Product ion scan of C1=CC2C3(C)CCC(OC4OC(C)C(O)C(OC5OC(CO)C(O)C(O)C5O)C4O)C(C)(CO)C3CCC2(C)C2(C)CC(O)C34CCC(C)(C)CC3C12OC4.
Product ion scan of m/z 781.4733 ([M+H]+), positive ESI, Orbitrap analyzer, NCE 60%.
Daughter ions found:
75.0440;44 (C3H7O2+), 81.0698;69 (C6H9+), 85.0283;64 (C4H5O2+), 93.0699;60 (C7H9+), 95.0854;100 (C7H11+), 105.0698;57 (C8H9+), 107.0855;72 (C8H11+), 109.1012;65 (C8H13+), 119.0856;44 (C9H11+), 121.1011;43 (C9H13+), 133.1012;40 (C10H13+), 145.1014;71 (C11H13+), 147.1170;45 (C11H15+), 149.1328;40 (C11H17+), 157.1014;61 (C12H13+), 159.1168;52 (C12H15+), 169.1013;65 (C13H13+), 173.1329;50 (C13H17+), 187.1486;64 (C14H19+)
